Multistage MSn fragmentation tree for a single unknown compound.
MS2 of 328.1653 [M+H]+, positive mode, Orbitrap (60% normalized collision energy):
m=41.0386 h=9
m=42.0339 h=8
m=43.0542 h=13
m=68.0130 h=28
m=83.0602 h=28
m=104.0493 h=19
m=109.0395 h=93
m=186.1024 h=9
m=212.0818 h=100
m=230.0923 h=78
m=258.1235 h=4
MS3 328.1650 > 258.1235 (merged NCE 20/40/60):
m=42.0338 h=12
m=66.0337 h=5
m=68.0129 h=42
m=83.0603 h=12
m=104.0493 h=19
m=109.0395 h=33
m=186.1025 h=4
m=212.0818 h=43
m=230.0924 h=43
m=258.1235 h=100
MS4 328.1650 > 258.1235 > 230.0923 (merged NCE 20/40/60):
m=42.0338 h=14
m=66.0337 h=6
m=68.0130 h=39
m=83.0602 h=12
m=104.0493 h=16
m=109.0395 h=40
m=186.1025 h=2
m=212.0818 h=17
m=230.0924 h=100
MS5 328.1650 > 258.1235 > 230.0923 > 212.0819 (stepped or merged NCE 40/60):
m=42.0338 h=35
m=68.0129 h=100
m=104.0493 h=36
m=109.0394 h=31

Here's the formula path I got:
C18H22N3O3+ -(C4H6O)-> C14H16N3O2+ -(C2H4)-> C12H12N3O2+ -(H2O)-> C12H10N3O+
- Elemental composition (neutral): C18H21N3O3
- Annotated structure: CCOC(=O)c1c(C)nc(-c2ccccc2)nc1NC(=O)C(C)C
